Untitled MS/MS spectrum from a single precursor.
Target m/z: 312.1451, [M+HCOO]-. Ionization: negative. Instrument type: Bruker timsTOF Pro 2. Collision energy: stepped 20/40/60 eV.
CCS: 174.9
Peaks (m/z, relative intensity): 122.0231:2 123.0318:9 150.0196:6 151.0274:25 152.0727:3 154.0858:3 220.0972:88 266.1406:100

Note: [M+HCOO]- assumed; M = 312.1451 - 44.9982 = 267.1469 Da.
Formula: C14H21NO4, -0.6 ppm, RDBE 5 (one of 13 candidates at 10 ppm).
Working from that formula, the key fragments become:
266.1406 C14H20NO4-, loss of formic acid from the adduct (CH2O2)
220.0972 C12H14NO3-, loss of C3H8O3
152.0727 C8H10NO2-, loss of C7H12O4
151.0274 C7H5NO3-, loss of C8H17O3
150.0196 C7H4NO3-, loss of C8H18O3
Bond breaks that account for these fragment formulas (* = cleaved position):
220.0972 *C1CC(O)(CNC(=O)c2ccoc2)C1(C)C
152.0727 *C(=O)NCC1(O)CC(*)C1(C)C
151.0274 *C(*)(O)CNC(=O)c1ccoc1
150.0196 *C(*)(O)CNC(=O)c1ccoc1
Structure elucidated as CCOC1CC(O)(CNC(=O)c2ccoc2)C1(C)C; its formula is C14H21NO4.
